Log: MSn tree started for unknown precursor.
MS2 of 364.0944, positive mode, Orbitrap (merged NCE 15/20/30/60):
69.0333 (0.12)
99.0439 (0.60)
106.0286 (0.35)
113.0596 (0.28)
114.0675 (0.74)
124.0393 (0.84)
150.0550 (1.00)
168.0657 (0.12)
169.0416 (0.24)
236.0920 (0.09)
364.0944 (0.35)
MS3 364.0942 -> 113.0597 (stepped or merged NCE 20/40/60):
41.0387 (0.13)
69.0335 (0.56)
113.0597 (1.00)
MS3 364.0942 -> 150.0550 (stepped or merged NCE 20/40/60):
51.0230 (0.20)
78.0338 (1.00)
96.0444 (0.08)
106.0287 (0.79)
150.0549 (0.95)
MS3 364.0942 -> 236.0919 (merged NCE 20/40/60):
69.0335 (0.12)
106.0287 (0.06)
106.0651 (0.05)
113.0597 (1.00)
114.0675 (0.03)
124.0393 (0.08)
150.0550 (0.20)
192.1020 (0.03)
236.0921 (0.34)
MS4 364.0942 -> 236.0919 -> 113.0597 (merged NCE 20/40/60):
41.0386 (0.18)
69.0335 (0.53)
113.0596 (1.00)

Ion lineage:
C18H19ClNO5+ -(C12H10ClNO3)-> C6H9O2+
C18H19ClNO5+ -(C10H11ClO3)-> C8H8NO2+
C18H19ClNO5+ -(C6H5ClO)-> C12H14NO4+ -(C6H5NO2)-> C6H9O2+
Which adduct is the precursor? [M+H]+
Predicted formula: C18H18ClNO5
Class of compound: Benzenoids > Benzene and substituted derivatives > Phenoxyacetic acid derivatives
Please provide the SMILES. CC(C)(Oc1ccc(Cl)cc1)C(=O)OCCOC(=O)c1cccnc1
Identity: Etofibrate
